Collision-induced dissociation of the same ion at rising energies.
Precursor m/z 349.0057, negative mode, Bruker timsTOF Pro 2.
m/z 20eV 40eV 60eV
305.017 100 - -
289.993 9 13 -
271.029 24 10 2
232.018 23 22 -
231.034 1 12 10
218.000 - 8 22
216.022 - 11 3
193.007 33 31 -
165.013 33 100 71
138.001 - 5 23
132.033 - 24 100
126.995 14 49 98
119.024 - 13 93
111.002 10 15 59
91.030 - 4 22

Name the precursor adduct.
[M-H]-
Product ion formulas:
305.017 C14H10ClN2O2S-; 289.993 C13H7ClN2O2S-; 193.007 C10H6ClO2-; 165.013 C7H5N2OS-; 126.995 C6H4ClO-; 111.002 C4H3N2S-
What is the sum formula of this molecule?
C15H11ClN2O4S
Canonical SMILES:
O=C(NCc1nc(C(=O)O)cs1)C1=Cc2cc(Cl)ccc2OC1
